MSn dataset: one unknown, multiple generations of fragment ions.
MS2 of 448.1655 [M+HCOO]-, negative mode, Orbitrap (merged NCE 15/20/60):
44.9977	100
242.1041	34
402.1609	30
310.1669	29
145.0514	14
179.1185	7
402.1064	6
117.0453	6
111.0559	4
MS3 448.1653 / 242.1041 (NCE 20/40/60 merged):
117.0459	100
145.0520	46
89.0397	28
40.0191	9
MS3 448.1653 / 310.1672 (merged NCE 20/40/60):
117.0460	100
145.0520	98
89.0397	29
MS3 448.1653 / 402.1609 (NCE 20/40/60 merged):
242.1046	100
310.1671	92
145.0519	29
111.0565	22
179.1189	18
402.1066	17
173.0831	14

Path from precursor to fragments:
C20H26N5O5S-, minus C8H14O4S gives C12H12N5O-
C20H26N5O5S-, minus C3H6O4S gives C17H20N5O-
C20H26N5O5S-, minus CH2O2 gives C19H24N5O3S-
1. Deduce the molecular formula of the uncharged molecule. C19H25N5O3S
2. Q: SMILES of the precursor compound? CC(C(=O)N1CCS(=O)(=O)C2(CCCCC2)C1)n1nnc(-c2ccccc2)n1
